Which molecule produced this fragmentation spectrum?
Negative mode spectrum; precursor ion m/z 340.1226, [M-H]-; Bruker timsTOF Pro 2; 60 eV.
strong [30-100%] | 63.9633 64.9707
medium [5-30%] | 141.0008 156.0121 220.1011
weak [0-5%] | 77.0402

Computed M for [M-H]-: 340.1226 + 1.0073 = 341.1299
Accurate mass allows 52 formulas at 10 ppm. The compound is C16H23NO5S (+0.5 ppm, 6 rings plus double bonds).
Fragment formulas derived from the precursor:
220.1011 C9H18NO3S-, loss of C7H4O2
156.0121 C6H6NO2S-, loss of C10H16O3
141.0008 C6H5O2S-, loss of C10H17NO3
64.9707 HO2S-, loss of C16H21NO3
63.9633 O2S-, loss of C16H22NO3
Parts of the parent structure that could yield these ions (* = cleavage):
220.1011 *S(=O)(=O)N1CCCC(OCCC)CC1
141.0008 *c1cccc(S(*)(=O)=O)c1
The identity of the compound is CCCOC1CCCN(S(=O)(=O)c2cccc(C(=O)O)c2)CC1, formula C16H23NO5S.
